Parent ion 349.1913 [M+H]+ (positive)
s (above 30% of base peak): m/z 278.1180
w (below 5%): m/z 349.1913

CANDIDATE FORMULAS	C22H24N2O2 (+0.7 ppm), C16H29ClF4O (-0.8 ppm), C9H23F3N8O3 (-1.4 ppm), C20H29O3P (-4.0 ppm); 21 CHNOPSFCl formulas within 5 ppm
FORMULA	C22H24N2O2
NEUTRAL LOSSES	C4H9N (pyrrolidine) to 278.1180
CLASS	Benzene and substituted derivatives / Styrenes
SMILES	Cc1ccc(C(=CCN2CCCC2)c2cccc(C=CC(=O)O)n2)cc1
NAME	Acrivastine
INSTRUMENT	Orbitrap ID-X
COLLISION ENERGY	NCE 20%
